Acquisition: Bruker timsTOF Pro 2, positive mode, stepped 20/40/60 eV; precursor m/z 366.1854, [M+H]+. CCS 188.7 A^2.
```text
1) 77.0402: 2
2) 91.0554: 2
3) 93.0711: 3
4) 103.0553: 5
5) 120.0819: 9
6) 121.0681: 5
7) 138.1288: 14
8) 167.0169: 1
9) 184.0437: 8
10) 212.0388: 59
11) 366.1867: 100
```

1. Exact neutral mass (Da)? 365.1773
2. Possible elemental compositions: C18H27N3O3S (+2.2 ppm), C16H29FNO5P (+3.8 ppm), C14H27N3O8 (-4.6 ppm), C15H29Cl2N5O (+8.8 ppm); 51 CHNOPSFCl formulas within 10 ppm
3. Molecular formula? C18H27N3O3S
4. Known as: N-[(1-cyclopropylpiperidin-4-yl)methyl]-2,3-dimethyl-5-sulfamoylbenzamide
5. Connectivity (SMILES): Cc1cc(S(N)(=O)=O)cc(C(=O)NCC2CCN(C3CC3)CC2)c1C
